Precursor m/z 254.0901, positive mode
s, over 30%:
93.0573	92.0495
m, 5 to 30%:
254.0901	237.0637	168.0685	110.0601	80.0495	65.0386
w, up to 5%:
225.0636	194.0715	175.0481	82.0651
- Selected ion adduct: [M+H]+
- MONOISOTOPIC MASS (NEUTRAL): 253.0827
- Formula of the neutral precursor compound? C12H10F3N3
- Report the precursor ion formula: C12H11F3N3+
- Identify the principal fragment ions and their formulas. 237.0637 C12H8F3N2+, 194.0715 C12H8N3+, 175.0481 C7H6F3N2+, 168.0685 C11H8N2+, 93.0573 C6H7N+, 92.0495 C6H6N+, 80.0495 C5H6N+
- Structure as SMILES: FC(F)(F)c1ccnc(NCc2cccnc2)c1
- Substance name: N-[(pyridin-3-yl)methyl]-4-(trifluoromethyl)pyridin-2-amine
- MS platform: Orbitrap ID-X
- Which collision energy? NCE 45
